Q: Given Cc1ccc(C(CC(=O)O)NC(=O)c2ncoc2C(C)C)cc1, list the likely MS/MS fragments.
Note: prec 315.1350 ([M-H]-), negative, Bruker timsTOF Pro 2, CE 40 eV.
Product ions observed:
80.050:56[C5H6N-] 82.066:8[C5H8N-] 83.050:4 95.038:5[C5H5NO-] 108.046:15[C6H6NO-] 110.061:56[C6H8NO-] 125.071:100[C6H9N2O-] 135.056:3[C7H7N2O-] 138.045:4[C6H6N2O2-] 153.067:21[C7H9N2O2-] 315.130:6
